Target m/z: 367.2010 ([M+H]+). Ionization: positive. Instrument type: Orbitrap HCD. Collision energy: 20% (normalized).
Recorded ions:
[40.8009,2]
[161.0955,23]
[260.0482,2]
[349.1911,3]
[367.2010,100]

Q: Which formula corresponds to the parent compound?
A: C22H26N2O3
Q: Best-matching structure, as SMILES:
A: COc1ccc(NC(=O)c2ccc(C(C)(C)C)cc2)cc1N1CCCC1=O
